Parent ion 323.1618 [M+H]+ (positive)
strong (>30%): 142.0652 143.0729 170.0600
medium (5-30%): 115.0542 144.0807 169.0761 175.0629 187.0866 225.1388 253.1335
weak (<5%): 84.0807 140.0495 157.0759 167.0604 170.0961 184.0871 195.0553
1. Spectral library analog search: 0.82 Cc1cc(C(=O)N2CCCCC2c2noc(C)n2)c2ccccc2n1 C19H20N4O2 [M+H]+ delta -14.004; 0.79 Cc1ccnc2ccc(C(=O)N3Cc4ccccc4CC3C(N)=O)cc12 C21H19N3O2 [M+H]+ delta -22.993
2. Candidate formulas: C15H27ClO5 (-0.6 ppm), C17H18N6O (+1.0 ppm), C17H26N2S2 (+2.4 ppm), C9H22N8O3S (+3.0 ppm), C15H23N4O2P (-4.2 ppm); 19 CHNOPSFCl formulas within 5 ppm
3. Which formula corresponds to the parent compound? C17H18N6O
4. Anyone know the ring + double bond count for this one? 12
5. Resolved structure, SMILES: Cc1ccnc2ccc(C(=O)NC3(c4nn[nH]n4)CCCC3)cc12
6. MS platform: Orbitrap ID-X
7. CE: 60% (normalized)
